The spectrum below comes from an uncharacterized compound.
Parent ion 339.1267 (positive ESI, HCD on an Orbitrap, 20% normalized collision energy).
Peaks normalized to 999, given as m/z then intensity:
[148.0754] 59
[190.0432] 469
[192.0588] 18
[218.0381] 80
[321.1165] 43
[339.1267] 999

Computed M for [M+H]+: 339.1267 - 1.0073 = 338.1194
Of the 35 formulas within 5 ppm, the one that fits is C18H18N4OS (-2.1 ppm, RDBE 12).
Taking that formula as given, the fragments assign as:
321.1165 C18H17N4S+, loss of water (H2O)
218.0381 C10H8N3OS+, loss of C8H11N
190.0432 C9H8N3S+, loss of C9H11NO
148.0754 C9H10NO+, loss of C9H9N3S
Correct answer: c1(CC(=O)Nc2ccccc2CC)csc(Nc2ccccn2)n1 with formula C18H18N4OS
